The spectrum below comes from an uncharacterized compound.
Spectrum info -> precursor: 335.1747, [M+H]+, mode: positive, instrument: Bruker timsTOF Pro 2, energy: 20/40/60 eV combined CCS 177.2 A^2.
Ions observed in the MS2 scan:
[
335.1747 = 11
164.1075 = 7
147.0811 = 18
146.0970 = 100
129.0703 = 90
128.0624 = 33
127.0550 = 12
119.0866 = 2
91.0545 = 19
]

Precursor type [M+H]+; M(neutral) = 335.1747 - 1.0073 = 334.1674 Da.
Of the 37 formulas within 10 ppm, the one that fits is C21H22N2O2 (-2.1 ppm, RDBE 12).
The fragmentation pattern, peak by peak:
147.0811 C10H11O+, loss of C11H12N2O
146.0970 C10H12N+, loss of C11H11NO2
129.0703 C10H9+, loss of C11H14N2O2
128.0624 C10H8+, loss of C11H15N2O2
91.0545 C7H7+, loss of C14H16N2O2; benzyl/tropylium
Product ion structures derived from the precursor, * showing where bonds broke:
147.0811 *C(C)C1COc2ccccc21
146.0970 *NC1C2Cc3ccccc3C21
129.0703 *C1C2Cc3ccccc3C12
128.0624 *C1C2Cc3ccccc3C12
Pretty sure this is 3-{1H,1aH,6H,6aH-cyclopropa[a]inden-1-yl}-1-[1-(2,3-dihydro-1-benzofuran-3-yl)ethyl]urea, C21H22N2O2, SMILES CC(NC(=O)NC1C2Cc3ccccc3C21)C1COc2ccccc21.
Why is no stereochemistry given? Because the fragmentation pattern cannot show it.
